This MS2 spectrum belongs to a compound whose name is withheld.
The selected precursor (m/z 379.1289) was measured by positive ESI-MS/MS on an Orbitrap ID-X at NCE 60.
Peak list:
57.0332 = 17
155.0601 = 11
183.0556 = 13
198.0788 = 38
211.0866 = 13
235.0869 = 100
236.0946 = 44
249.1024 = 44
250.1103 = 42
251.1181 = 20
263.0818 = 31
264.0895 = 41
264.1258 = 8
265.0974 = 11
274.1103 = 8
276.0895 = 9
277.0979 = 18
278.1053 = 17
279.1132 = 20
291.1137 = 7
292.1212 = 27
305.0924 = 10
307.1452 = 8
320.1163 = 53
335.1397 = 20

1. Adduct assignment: [M+H]+
2. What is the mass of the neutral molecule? 378.1216
3. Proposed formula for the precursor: C21H19N2O5+
4. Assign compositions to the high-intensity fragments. 320.1163 C19H16N2O3+; 292.1212 C18H16N2O2+; 264.0895 C16H12N2O2+; 263.0818 C16H11N2O2+; 250.1103 C16H14N2O+; 249.1024 C16H13N2O+; 236.0946 C15H12N2O+; 235.0869 C15H11N2O+
5. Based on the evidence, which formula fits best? C21H18N2O5
6. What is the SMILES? CCC1(O)C(=O)OCc2c1cc1n(c2=O)Cc2cc3c(OC)cccc3nc2-1
7. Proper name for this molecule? 9-Methoxycamptothecin
